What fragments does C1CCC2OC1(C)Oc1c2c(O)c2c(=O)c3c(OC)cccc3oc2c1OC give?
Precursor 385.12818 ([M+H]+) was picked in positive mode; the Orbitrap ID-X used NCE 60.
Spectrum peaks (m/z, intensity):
m/z: 43.01773; Int: 167 / m/z: 161.05965; Int: 163 / m/z: 218.09415; Int: 125 / m/z: 239.04733; Int: 119 / m/z: 265.04959; Int: 115 / m/z: 266.05777; Int: 133 / m/z: 269.04462; Int: 252 / m/z: 286.04797; Int: 396 / m/z: 294.05289; Int: 275 / m/z: 297.03998; Int: 999 / m/z: 312.06348; Int: 660
